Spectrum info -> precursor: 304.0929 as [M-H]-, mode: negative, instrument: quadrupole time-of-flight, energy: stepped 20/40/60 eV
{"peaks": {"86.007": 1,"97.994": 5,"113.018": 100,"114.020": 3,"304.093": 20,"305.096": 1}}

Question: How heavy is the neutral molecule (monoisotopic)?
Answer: 305.0998
Question: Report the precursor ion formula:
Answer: C15H15FN3OS-
Question: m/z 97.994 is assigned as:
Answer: C3H2N2S-
Question: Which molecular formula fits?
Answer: C15H16FN3OS
Question: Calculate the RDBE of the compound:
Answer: 9
Question: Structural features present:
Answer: urea; benzene ring; thiazole; aryl fluoride
Question: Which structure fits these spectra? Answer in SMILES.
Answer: Cc1cnc(NC(=O)NC2CCCc3cc(F)ccc32)s1
Question: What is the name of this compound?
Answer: 1-(6-fluoro-1,2,3,4-tetrahydronaphthalen-1-yl)-3-(5-methyl-1,3-thiazol-2-yl)urea
